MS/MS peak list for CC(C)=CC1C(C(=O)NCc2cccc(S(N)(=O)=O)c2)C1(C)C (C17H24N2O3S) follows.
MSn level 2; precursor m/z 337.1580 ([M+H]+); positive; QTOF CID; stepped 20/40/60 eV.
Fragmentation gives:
69.0700 | 28.4 (C5H9+),
77.0388 | 31.5 (C6H5+),
79.0544 | 34.1 (C6H7+),
81.0700 | 5.9 (C6H9+),
83.0854 | 8.9 (C6H11+),
91.0543 | 6.8 (C7H7+),
106.0654 | 10.3 (C7H8N+),
123.1172 | 11.7 (C9H15+),
125.1331 | 19.2 (C9H17+),
128.0619 | 2.7,
129.0689 | 2.8,
145.1018 | 2.9,
151.1116 | 3.3 (C10H15O+),
170.0278 | 100.0 (C7H8NO2S+),
172.0254 | 5.9,
227.0843 | 3.6 (C10H15N2O2S+),
256.1695 | 2.5 (C17H22NO+),
269.0964 | 8.0 (C12H17N2O3S+),
281.0960 | 4.2 (C13H17N2O3S+),
337.1585 | 99.7 (C17H25N2O3S+)
CCS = 178.8
